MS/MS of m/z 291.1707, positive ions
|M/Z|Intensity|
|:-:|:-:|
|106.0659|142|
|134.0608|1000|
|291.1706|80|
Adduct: [M+H]+
Computed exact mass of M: 290.1630
Which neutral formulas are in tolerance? C9H22N8OS (-1.1 ppm), C16H22N2O3 (+1.3 ppm), C15H27ClO3 (-5.0 ppm), C11H22F4N2O2 (+5.8 ppm), C16H22F4 (-8.1 ppm); 14 CHNOPSFCl formulas within 10 ppm
Anyone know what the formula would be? C16H22N2O3
Deduce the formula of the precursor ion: C16H23N2O3+
Structure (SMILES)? C1(NC(=O)c2cc[nH]c2C2CC2)CC(O)C12CCOCC2
Which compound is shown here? 2-cyclopropyl-N-[(1R,3R)-3-hydroxy-7-oxaspiro[3.5]nonan-1-yl]-1H-pyrrole-3-carboxamide
MS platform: Bruker timsTOF Pro 2
Energy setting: 20 eV
